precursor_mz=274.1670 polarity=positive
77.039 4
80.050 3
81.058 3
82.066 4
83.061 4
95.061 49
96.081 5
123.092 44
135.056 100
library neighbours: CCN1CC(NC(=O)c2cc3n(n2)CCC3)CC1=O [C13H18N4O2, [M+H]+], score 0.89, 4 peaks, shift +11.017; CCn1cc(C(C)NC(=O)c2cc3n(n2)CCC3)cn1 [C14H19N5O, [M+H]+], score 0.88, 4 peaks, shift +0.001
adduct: [M+H]+
candidate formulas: C14H19N5O (+2.8 ppm), C13H24ClN3O (-3.9 ppm), C13H23NO5 (+7.7 ppm); 10 CHNOPSFCl formulas within 10 ppm
formula: C14H19N5O
smiles: CC(Cc1cnn(C)c1)NC(=O)c1cc2n(n1)CCC2
instrument: Bruker timsTOF Pro 2
collision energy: 40 eV
ccs: 168.1
